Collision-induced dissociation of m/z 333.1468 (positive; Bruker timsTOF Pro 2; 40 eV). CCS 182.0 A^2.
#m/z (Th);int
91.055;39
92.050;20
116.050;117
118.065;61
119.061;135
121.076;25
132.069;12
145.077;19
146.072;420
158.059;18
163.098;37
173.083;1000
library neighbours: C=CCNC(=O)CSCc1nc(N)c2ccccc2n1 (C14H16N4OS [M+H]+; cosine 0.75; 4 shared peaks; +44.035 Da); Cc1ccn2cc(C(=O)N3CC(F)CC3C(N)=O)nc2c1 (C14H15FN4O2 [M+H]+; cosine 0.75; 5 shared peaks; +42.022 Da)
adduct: [M+H]+
formula: C18H16N6O
fragments: 173.083 C9H9N4+; 119.061 C7H7N2+; 118.065 C8H8N+; 116.050 C8H6N+; 91.055 C7H7+
smiles: Cc1ccc(CNC(=O)Cc2ccc(C#N)cc2)c(-n2cncn2)n1
name: 2-(4-cyanophenyl)-N-{[6-methyl-2-(1H-1,2,4-triazol-1-yl)pyridin-3-yl]methyl}acetamide
